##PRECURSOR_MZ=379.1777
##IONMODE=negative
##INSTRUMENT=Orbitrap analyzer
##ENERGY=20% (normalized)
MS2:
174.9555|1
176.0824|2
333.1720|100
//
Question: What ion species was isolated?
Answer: [M+HCOO]-
Question: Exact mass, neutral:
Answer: 334.1794
Question: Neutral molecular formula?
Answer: C20H22N4O
Question: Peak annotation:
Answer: 333.1720 C20H21N4O-
Question: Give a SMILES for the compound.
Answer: [nH]1ccnc1C1CCCCN1C(=O)c1ccc(Cc2ccccc2)[nH]1
